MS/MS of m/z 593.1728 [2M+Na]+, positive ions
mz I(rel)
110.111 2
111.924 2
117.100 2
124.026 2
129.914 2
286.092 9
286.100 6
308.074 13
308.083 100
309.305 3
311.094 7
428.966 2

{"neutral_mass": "285.0914", "formula": "C15H12FN3O2", "smiles": "CCOc1c(F)cccc1-c1nc(-c2ccccn2)no1", "instrument": "Bruker timsTOF Pro 2", "collision_energy": "stepped 20/40/60 eV", "ccs": "209.8"}
